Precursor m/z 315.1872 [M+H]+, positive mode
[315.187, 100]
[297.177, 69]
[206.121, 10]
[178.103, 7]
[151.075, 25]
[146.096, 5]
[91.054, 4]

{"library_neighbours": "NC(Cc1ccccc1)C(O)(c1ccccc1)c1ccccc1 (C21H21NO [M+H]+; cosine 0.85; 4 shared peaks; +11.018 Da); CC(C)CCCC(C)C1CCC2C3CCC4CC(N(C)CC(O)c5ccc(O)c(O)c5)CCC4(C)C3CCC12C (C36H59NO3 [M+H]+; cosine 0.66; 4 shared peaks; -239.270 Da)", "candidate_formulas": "C21H27Cl (-0.7 ppm), C19H23FN2O (+1.5 ppm), C9H24F2N8S (-4.3 ppm), C11H22N8O3 (-5.0 ppm); 11 CHNOPSFCl formulas within 5 ppm", "formula": "C19H23FN2O", "fragments": "297.177 C19H22FN2+, 206.121 C12H15FN2+, 178.103 C11H13FN+", "neutral_losses": "H2O (water) to 297.177", "smiles": "c1cccc(CN2CCN(CC(O)c3ccc(F)cc3)CC2)c1", "instrument": "Orbitrap ID-X", "collision_energy": "NCE 20%"}
